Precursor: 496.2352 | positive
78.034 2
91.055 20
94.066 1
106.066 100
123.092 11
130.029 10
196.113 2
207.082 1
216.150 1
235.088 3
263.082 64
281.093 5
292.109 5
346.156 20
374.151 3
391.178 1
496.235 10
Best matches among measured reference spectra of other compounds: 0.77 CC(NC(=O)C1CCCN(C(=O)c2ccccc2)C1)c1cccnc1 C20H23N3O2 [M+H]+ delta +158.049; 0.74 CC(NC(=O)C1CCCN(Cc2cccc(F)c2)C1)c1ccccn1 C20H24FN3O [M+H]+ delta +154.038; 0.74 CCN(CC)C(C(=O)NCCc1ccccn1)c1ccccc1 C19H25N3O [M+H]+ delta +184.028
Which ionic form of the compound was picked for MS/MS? [M+H]+
What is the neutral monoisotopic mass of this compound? 495.2270
From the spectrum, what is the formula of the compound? C29H29N5O3
Deduce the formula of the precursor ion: C29H30N5O3+
Assigned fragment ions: 263.082 C16H11N2O2+, 106.066 C7H8N+, 91.055 C7H7+
Which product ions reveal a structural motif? 91.055 = benzyl/tropylium
Report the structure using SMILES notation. O=C(NCCc1ccccn1)C1CCN(C(=O)c2nn(Cc3ccccc3)c(=O)c3ccccc23)CC1
MS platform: Bruker timsTOF Pro 2
Collision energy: 40 eV
Collision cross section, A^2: 210.6
